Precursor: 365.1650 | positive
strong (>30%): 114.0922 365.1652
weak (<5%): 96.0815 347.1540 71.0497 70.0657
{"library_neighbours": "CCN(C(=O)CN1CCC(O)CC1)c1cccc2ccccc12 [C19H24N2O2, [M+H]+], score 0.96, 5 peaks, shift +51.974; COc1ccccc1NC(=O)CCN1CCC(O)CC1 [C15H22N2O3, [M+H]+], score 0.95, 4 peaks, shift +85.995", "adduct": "[M+H]+", "candidate_formulas": "C10H24N10OS2 (+0.3 ppm), C25H20N2O (+0.4 ppm), C17H21F5N2O (+0.9 ppm), C17H24N4O3S (+2.2 ppm); 76 CHNOPSFCl formulas within 10 ppm", "formula": "C17H24N4O3S", "smiles": "CCCN(Cc1nnc(-c2cccs2)o1)C(=O)CN1CCC(O)CC1", "instrument": "Bruker timsTOF Pro 2", "collision_energy": "stepped 20/40/60 eV", "ccs": "192.5"}
